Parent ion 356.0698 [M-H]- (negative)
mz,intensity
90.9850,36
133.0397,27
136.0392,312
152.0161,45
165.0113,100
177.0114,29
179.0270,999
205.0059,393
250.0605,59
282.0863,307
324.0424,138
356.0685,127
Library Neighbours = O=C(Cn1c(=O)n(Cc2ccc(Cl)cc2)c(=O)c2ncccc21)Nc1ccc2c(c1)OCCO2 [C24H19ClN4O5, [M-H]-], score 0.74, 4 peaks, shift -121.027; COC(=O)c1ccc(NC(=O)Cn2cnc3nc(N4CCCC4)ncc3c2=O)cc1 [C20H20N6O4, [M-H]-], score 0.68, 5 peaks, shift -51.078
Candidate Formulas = C10H18ClFN5O4P (+0.5 ppm), C10H9F6N7O (-0.6 ppm), C14H19ClF3NO2S (-1.8 ppm), C17H15N3O4S (-3.5 ppm), C17H12F5NO2 (-4.9 ppm); 56 CHNOPSFCl formulas within 5 ppm
Formula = C17H15N3O4S
Fragments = 324.0424 C16H10N3O3S-; 205.0059 C9H5N2O2S-; 179.0270 C8H7N2OS-; 165.0113 C7H5N2OS-; 136.0392 C7H6NO2-
Neutral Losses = CH4O (methanol) to 324.0424
Smiles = COC(=O)c1ccccc1NC(=O)CSc1[nH]c(=O)cc(C)c1C#N
Instrument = Orbitrap ID-X
Collision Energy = 20% (normalized)
